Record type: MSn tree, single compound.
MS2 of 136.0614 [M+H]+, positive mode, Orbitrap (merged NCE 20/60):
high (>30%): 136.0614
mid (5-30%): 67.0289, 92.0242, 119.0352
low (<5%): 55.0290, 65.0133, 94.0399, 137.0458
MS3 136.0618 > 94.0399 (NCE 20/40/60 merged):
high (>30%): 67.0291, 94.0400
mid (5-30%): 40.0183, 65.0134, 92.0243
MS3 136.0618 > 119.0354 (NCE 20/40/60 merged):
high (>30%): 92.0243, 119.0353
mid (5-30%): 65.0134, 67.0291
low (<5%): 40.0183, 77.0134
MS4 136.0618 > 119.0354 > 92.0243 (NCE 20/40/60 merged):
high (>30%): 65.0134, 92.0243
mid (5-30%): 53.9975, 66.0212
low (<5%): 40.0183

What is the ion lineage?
C5H6N5+ -(CH2N2)-> C4H4N3+
C5H6N5+ -(H3N)-> C5H3N4+ -(CHN)-> C4H2N3+
Formula	C5H5N5
Class	Purines and purine derivatives
Smiles	Nc1ncnc2nc[nH]c12
Name	adenine
